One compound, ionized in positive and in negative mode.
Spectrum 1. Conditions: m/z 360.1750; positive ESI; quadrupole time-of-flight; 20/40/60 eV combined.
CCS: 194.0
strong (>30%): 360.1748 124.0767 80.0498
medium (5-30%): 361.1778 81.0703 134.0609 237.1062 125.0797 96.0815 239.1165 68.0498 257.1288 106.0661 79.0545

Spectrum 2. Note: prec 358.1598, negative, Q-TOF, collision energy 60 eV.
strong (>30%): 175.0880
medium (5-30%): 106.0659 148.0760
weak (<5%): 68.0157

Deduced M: 359.1677 from 360.1750 as [M+H]+; 359.1671 from 358.1598 as [M-H]-.
Give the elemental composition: C19H25N3O2S. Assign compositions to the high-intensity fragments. from the [M+H]+ precursor, 237.1062 C12H17N2OS+; 134.0609 C8H8NO+; 124.0767 C7H10NO+; 81.0703 C6H9+; 80.0498 C5H6N+. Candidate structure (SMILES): Cc1c(NC(=O)C2CC3CCC2N3)cccc1C(=O)N1CCSCC1.
